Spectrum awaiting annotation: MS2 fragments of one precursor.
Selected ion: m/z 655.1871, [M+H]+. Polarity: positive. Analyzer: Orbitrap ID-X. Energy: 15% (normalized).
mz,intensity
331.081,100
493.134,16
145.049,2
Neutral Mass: 654.1796
Formula: C29H34O17
Rdbe: 13
Class: Isoflavonoids / Isoflavonoid O-glycosides
Smiles: OCC1OC(OCC2OC(Oc3ccc(-c4coc5cc(OC)c(O)c(OC)c5c4=O)cc3O)C(O)C(O)C2O)C(O)C(O)C1O
